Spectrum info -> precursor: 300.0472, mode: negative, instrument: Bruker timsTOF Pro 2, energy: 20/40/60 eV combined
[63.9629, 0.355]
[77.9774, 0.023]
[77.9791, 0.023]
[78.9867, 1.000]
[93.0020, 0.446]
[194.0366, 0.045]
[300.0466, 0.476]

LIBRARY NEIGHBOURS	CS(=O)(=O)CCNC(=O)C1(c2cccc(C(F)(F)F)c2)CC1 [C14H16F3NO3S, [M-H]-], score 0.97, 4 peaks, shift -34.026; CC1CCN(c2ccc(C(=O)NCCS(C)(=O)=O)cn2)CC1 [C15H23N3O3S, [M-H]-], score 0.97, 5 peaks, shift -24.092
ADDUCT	[M-H]-
CANDIDATE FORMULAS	C13H16ClNO3S (+1.8 ppm), C19H8FNO2 (+1.9 ppm), C11H7N7O4 (-4.9 ppm); 51 CHNOPSFCl formulas within 10 ppm
FORMULA	C13H16ClNO3S
FRAGMENTS	194.0366 C10H9ClNO-, 93.0020 C2H5O2S-, 78.9867 CH3O2S-, 63.9629 O2S-
SMILES	O=S(C)(=O)CCNC(=O)C1(c2cccc(Cl)c2)CC1
NAME	1-(3-chlorophenyl)-N-(2-methanesulfonylethyl)cyclopropane-1-carboxamide
